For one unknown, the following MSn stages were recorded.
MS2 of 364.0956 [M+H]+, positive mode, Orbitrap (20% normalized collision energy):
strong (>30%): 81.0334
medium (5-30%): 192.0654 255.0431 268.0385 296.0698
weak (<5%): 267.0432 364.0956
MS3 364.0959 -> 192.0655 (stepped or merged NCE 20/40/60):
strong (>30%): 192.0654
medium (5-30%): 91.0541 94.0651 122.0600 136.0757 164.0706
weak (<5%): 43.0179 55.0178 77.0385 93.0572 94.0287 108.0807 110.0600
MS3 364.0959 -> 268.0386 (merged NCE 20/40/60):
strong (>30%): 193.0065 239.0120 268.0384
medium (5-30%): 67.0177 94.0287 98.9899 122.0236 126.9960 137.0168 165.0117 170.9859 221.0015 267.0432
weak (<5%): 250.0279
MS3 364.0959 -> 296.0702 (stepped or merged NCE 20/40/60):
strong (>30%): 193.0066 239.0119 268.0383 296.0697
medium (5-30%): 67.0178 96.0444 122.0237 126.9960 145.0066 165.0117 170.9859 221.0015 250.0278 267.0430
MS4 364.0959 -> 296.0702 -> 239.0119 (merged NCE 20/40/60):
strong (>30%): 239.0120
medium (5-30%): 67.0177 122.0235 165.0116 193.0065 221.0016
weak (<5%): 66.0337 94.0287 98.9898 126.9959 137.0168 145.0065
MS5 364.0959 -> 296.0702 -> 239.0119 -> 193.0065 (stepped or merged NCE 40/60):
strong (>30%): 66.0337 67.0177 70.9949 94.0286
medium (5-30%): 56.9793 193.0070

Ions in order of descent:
C16H18N3O5S+ -(C6H8N2O2S)-> C10H10NO3+
C16H18N3O5S+ -(C6H8O)-> C10H10N3O4S+
C16H18N3O5S+ -(C4H4O)-> C12H14N3O4S+ -(C3H7N)-> C9H7N2O4S+ -(CH2O2)-> C8H5N2O2S+
formula	C16H17N3O5S
smiles	CCOC(=O)c1csc(NC(=O)C2CC(=O)N(Cc3ccco3)C2)n1
name	ethyl 2-({[1-(furan-2-ylmethyl)-5-oxopyrrolidin-3-yl]carbonyl}amino)-1,3-thiazole-4-carboxylate
